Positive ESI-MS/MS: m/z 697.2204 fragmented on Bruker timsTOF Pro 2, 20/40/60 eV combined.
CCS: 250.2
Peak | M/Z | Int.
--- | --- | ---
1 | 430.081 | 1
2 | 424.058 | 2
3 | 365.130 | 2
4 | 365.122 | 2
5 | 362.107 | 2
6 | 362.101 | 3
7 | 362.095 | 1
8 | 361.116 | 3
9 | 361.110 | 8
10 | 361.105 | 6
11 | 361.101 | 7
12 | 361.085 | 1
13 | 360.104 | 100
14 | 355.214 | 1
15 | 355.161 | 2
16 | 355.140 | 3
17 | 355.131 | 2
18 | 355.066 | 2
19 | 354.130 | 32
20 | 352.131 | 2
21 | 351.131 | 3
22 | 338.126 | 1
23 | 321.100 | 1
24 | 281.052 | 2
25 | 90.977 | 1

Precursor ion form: [2M+Na]+. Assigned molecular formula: C17H20FNO3S. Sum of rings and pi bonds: 8.
